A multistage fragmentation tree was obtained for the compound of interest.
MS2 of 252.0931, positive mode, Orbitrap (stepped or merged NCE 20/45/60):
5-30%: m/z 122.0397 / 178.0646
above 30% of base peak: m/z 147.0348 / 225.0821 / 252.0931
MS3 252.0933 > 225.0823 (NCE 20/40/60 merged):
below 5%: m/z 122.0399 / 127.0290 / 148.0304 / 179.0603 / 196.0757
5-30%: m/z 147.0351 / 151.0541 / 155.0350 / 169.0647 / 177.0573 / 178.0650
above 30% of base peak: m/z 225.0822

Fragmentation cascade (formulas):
C15H11FN3+ -(CHN)-> C14H10FN2+
Adduct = [M+H-H2O]+
Formula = C15H12FN3O
Smiles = C1(N)N=C(c2ccccc2)c2cccc(F)c2NC1=O
